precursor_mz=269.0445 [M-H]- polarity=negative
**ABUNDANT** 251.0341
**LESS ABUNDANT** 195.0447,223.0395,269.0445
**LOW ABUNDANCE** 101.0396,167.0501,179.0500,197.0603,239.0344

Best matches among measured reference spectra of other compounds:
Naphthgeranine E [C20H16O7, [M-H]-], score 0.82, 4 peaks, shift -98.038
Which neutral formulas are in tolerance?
C8H15FN2O3S2 (+3.6 ppm), C15H10O5 (-3.9 ppm), C9H15ClO7 (+4.2 ppm); 19 CHNOPSFCl formulas within 5 ppm
Which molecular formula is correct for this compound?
C15H10O5
So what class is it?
Anthraquinones
Which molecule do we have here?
Lucidin
Candidate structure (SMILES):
O=C1c2ccccc2C(=O)c2c1cc(O)c(CO)c2O
Reported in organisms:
Rubia tinctorum, Rubia wallichiana, among others
Instrument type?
Orbitrap ID-X, MSn scans merged into one pseudo-MS2
Energy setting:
merged NCE 20/30/40/60
